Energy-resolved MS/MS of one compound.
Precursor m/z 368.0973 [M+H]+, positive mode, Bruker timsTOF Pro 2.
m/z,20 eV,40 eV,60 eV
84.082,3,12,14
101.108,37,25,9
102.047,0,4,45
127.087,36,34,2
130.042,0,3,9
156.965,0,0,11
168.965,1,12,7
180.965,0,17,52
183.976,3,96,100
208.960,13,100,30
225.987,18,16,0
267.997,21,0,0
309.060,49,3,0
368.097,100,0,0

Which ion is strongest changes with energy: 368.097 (C16H23BrN3O2+) at the low end, 183.976 (C7H7BrN+) at the high end.
1. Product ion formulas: 309.060 C14H18BrN2O+; 267.997 C11H11BrNO2+; 225.987 C9H9BrNO+; 208.960 C9H6BrO+; 183.976 C7H7BrN+; 180.965 C8H6Br+; 168.965 C7H6Br+; 156.965 C6H6Br+
2. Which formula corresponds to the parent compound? C16H22BrN3O2
3. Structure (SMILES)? C(C)(=O)NC(CC(=O)N1CCC(CN)C1)c1ccc(Br)cc1
